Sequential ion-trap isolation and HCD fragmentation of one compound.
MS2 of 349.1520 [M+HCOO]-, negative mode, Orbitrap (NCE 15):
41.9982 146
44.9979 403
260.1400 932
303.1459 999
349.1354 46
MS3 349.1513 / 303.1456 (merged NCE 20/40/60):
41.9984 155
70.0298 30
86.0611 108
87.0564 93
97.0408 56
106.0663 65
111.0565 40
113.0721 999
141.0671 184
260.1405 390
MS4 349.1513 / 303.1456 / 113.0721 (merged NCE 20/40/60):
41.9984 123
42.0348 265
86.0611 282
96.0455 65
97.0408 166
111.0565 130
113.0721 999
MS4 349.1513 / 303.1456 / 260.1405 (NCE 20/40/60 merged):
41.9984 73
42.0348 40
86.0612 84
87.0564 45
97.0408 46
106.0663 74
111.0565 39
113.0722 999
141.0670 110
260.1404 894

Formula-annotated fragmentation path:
C16H21N4O5-, minus CH2O2 gives C15H19N4O3-, minus C10H10N2O2 gives C5H9N2O-
C16H21N4O5-, minus CH2O2 gives C15H19N4O3-, minus CHNO gives C14H18N3O2-
formula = C15H20N4O3
smiles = Cc1ccc(N2CCC(NC(=O)C(C)NC(N)=O)C2=O)cc1
